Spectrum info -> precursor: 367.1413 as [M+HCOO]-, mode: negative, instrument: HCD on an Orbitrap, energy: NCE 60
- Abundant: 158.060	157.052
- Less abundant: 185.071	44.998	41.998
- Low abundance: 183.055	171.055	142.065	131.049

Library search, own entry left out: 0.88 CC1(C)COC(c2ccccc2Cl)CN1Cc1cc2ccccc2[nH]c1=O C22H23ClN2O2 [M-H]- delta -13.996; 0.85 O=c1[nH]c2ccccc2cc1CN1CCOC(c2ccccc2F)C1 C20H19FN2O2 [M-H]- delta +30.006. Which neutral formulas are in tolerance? C18H18N4O2 (+0.4 ppm), C14H23FO7 (+1.0 ppm), C15H27FO2S2 (-1.7 ppm), C12H24Cl2N6 (-2.6 ppm), C16H23N2O3P (-4.8 ppm); 20 CHNOPSFCl formulas within 5 ppm. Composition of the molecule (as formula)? C18H18N4O2. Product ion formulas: 41.998 CNO-. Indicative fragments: 41.998 = cyanate. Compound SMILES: O=C(Cn1cc(-c2ccccc2)ncc1=O)NCCn1cccc1.
